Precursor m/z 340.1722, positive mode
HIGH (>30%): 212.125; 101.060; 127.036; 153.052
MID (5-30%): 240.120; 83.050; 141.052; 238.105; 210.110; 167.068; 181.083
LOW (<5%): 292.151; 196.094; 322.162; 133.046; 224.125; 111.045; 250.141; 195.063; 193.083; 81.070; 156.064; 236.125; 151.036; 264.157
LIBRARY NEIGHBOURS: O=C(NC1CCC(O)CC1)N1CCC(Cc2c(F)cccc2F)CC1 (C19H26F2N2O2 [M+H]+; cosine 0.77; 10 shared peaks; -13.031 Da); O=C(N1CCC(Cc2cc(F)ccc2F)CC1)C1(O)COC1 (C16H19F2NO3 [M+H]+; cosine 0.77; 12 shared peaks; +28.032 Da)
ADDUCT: [M+H]+
FORMULA: C18H23F2NO3
SMILES: O=C(N1CCC(Cc2cc(F)ccc2F)CC1)C1(CO)CCCO1
NAME: (2-{4-[(2,5-difluorophenyl)methyl]piperidine-1-carbonyl}oxolan-2-yl)methanol
INSTRUMENT: Bruker timsTOF Pro 2
COLLISION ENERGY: 40 eV
CCS: 179.8
